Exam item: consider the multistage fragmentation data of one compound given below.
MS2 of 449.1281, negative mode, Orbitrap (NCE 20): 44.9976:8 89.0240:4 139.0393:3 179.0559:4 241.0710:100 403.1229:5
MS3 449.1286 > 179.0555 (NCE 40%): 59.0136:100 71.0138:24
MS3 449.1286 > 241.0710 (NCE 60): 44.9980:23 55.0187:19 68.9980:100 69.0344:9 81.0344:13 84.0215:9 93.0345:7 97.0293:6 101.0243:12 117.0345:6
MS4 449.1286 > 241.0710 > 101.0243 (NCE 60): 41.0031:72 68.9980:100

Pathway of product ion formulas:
C18H25O13- -(C12H14O7)-> C6H11O6-
C18H25O13- -(C7H12O7)-> C11H13O6- -(C7H8O3)-> C4H5O3-
Adduct: [M+HCOO]-
Formula: C17H24O11
Class: Lipids and lipid-like molecules > Prenol lipids > Terpene glycosides
Np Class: Terpenoids; Monoterpenoids
Smiles: COC(=O)C1=COC(OC2OC(CO)C(O)C(O)C2O)C2C(CO)=CC(O)C12
Reported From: Gardenia jasminoides, Mussaenda pubescens, among others
